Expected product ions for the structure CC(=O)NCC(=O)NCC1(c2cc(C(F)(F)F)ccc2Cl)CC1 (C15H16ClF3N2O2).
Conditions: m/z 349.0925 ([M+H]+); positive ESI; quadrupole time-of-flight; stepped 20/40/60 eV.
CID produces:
# M/Z,relative abundance,Annotation
100.0398,117,C4H6NO2+
128.0624,85,C10H8+
129.0701,304,C10H9+
177.0514,217,C11H7F2+
193.0068,309,
197.0574,151,C11H8F3+
198.0653,384,C11H9F3+
213.0281,103,C11H8ClF2+
233.0342,1000,C11H9ClF3+
250.0608,578,C11H12ClF3N+
267.0698,71,C13H13ClFN2O+
307.0823,332,C13H15ClF3N2O+
CCS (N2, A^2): 172.3
